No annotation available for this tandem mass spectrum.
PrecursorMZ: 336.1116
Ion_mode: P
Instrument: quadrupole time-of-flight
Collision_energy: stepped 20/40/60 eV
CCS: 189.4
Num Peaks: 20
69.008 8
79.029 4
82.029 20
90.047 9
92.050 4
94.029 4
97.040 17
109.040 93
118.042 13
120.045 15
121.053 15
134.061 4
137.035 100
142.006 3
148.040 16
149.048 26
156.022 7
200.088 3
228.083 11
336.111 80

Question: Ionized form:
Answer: [M+H]+
Question: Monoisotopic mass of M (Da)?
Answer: 335.1037
Question: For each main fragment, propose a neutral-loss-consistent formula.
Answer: 137.035 C6H5N2O2+, 109.040 C5H5N2O+, 97.040 C4H5N2O+
Question: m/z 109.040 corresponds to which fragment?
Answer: C5H5N2O+
Question: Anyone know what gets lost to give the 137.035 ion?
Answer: C10H14ClNO
Question: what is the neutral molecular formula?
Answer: C16H18ClN3O3
Question: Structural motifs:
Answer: amide; benzene ring; pyrimidine; aryl chloride
Question: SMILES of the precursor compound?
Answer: CC(C)COc1ccc(NC(=O)Cn2cccnc2=O)cc1Cl
